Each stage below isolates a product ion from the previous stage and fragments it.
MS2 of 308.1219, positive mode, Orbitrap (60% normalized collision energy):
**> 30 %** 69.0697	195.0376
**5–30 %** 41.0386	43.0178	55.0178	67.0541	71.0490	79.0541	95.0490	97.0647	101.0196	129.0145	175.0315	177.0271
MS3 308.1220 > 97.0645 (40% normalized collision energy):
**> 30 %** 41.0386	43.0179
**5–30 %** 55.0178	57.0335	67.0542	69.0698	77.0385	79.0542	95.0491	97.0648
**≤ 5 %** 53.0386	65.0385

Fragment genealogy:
C12H17F3N3O3+ -(C6H8F3N3O2)-> C6H9O+
Adduct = [M+H]+
Formula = C12H16F3N3O3
Smiles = C1CC(CCO)(NC(=O)c2n[nH]c(C(F)(F)F)c2C)CO1
